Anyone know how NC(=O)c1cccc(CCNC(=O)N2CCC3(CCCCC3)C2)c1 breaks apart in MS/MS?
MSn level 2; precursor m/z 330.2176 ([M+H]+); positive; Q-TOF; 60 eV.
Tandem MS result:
• 67.0545=17
• 77.0388=19
• 79.0539=13
• 81.0700=30
• 91.0548=8
• 93.0703=10
• 95.0859=38
• 96.0807=3
• 103.0546=33
• 105.0704=9
• 109.1015=13
• 110.0969=4
• 118.0655=12
• 130.0660=3
• 131.0495=16
• 138.1284=100
• 140.1440=21
• 146.0608=5
• 166.1237=3
• 174.0557=8
Ion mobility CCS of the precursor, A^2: 174.6
